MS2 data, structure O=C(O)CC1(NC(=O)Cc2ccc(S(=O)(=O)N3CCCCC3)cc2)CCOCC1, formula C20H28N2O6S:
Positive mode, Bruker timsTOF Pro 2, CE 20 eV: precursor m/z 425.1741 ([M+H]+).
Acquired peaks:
100.076 2 C5H10NO+
125.060 12 C7H9O2+
160.098 10 C7H14NO3+
265.101 27 C13H17N2O2S+
267.097 2
283.112 100 C13H19N2O3S+
285.110 8
365.152 7 C18H25N2O4S+
407.164 39 C20H27N2O5S+
425.175 93 C20H29N2O6S+
Ion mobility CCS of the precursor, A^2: 194.8
